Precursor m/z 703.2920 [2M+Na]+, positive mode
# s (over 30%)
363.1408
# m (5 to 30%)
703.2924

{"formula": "C16H19F3N4O", "instrument": "Bruker timsTOF Pro 2", "collision_energy": "20 eV", "ccs": "256.6"}
